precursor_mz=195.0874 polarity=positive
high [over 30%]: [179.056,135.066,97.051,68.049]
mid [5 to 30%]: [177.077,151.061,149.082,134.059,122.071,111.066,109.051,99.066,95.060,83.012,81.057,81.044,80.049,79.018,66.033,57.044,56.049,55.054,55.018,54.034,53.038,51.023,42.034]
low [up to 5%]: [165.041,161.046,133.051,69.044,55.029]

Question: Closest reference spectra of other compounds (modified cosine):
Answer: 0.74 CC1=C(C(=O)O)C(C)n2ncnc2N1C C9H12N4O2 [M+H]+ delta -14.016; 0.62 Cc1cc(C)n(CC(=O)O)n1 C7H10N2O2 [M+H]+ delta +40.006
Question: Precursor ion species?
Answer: [M+H]+
Question: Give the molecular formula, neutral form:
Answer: C8H10N4O2
Question: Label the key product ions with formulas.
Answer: 179.056 C7H7N4O2+; 135.066 C6H7N4+; 134.059 C6H6N4+; 111.066 C4H7N4+; 99.066 C3H7N4+; 97.051 C3H5N4+; 68.049 C4H6N+; 53.038 C4H5+
Question: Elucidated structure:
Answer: CC1=C(C(=O)O)Cn2ncnc2N1C
Question: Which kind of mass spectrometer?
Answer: Orbitrap ID-X
Question: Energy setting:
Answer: 60% (normalized)
